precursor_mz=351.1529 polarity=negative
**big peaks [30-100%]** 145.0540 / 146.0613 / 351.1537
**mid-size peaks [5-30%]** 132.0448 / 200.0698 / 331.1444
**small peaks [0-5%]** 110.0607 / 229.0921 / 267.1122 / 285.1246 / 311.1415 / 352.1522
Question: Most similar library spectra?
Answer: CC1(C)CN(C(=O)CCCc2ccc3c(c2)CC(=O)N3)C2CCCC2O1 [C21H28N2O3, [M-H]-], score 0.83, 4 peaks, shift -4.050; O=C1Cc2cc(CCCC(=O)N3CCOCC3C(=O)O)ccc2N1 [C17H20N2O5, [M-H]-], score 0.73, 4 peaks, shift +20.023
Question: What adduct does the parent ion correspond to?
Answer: [M-H]-
Question: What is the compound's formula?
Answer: C18H22F2N2O3
Question: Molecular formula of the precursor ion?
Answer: C18H21F2N2O3-
Question: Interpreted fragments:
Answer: 331.1444 C18H20FN2O3-, 200.0698 C12H10NO2-, 146.0613 C9H8NO-, 145.0540 C6H8FNO2-, 132.0448 C8H6NO-
Question: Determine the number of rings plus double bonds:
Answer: 8
Question: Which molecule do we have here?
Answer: 5-{4-[3-(2,2-difluoroethyl)morpholin-4-yl]-4-oxobutyl}-2,3-dihydro-1H-indol-2-one
Question: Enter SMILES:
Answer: O=C1Cc2cc(CCCC(=O)N3CCOCC3CC(F)F)ccc2N1
Question: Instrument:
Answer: Bruker timsTOF Pro 2
Question: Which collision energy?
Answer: 40 eV
Question: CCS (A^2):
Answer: 179.4
